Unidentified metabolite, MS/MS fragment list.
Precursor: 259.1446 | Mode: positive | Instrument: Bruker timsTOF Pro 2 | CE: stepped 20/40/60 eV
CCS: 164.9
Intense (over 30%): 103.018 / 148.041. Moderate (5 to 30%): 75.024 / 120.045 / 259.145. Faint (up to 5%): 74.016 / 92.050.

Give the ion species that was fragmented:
[M+H]+
Formula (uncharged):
C15H18N2O2
Which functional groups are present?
amide; benzene ring
Write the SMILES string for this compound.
C1CC1(NC(=O)c1ccc(C(N)=O)cc1)C1(C)CC1
